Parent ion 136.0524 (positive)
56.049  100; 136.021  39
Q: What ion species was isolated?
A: [M]+
Q: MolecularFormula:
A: C8H8O2
Q: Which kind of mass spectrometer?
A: Orbitrap ID-X
Q: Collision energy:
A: 45% (normalized)
